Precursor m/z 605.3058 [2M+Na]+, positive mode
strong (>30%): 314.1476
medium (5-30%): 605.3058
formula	C15H21N3O3
fragments	314.1476 C15H21N3NaO3+
instrument	Bruker timsTOF Pro 2
collision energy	20 eV
ccs	250.1
